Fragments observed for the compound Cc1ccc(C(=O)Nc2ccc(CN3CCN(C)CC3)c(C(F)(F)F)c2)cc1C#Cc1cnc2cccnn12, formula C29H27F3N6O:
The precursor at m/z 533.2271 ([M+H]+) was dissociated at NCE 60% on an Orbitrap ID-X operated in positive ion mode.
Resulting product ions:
58.065 58
99.091 22
101.107 299
140.049 31
145.065 55
154.065 105
155.061 26
170.060 22
178.065 62
205.076 372
217.064 28
230.071 51
231.079 491
232.087 887
250.097 105
260.081 999
